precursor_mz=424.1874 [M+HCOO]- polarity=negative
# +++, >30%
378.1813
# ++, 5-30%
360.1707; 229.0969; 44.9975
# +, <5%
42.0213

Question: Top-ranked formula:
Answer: C22H25N3O3
Question: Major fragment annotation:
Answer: 378.1813 C22H24N3O3-, 360.1707 C22H22N3O2-
Question: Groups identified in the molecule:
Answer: amide; alcohol; urea; benzene ring
Question: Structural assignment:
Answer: O=C(NCc1cccc(NC(=O)C2CCC2)c1)NC1c2ccccc2CC1O
Question: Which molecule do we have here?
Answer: N-[3-({[(2-hydroxy-2,3-dihydro-1H-inden-1-yl)carbamoyl]amino}methyl)phenyl]cyclobutanecarboxamide
Question: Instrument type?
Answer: Orbitrap ID-X
Question: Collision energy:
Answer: 15% (normalized)
